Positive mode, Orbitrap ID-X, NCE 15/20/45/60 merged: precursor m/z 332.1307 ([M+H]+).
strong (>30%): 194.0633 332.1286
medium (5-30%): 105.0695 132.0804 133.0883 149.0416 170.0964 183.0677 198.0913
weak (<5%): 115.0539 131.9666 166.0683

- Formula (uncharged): C18H21NO3S
- Give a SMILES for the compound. c1(OC)c(OC)cccc1C(=O)c1c(N)sc2c1CCC(C)C2
